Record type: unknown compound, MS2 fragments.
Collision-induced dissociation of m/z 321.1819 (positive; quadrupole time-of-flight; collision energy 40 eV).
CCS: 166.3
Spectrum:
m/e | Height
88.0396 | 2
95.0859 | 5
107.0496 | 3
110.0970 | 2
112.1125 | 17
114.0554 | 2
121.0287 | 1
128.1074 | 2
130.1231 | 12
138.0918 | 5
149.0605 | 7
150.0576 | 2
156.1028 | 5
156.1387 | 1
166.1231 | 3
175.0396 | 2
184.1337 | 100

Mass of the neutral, [M+H]+ basis: 321.1819 - 1.0073 = 320.1746 Da
Note: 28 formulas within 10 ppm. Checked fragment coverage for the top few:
C10H24N8O2S +1.0 ppm, 95%
C17H24N2O4 +3.2 ppm, 99%
C11H25N6O3P +6.4 ppm, 93%
Note: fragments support C17H24N2O4 best. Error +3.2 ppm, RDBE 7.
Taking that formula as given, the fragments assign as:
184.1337 C10H18NO2+, loss of C7H7NO2
156.1028 C8H14NO2+, loss of C9H11NO2
149.0605 C9H9O2+, loss of C8H16N2O2
138.0918 C8H12NO+, loss of C9H13NO3
130.1231 C7H16NO+, loss of C10H9NO3
112.1125 C7H14N+, loss of C10H11NO4
107.0496 C7H7O+, loss of C10H18N2O3
95.0859 C7H11+, loss of C10H14N2O4
Substructures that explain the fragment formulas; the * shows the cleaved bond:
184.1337 *CCC(=O)N1CCCCC(CO)C1
156.1028 *C(=O)N1CCCCC(CO)C1
130.1231 *N1CCCCC(CO)C1
112.1125 *CC1CCCCN(*)C1
Formula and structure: C17H24N2O4; NC(=O)c1ccc(OCCC(=O)N2CCCCC(CO)C2)cc1
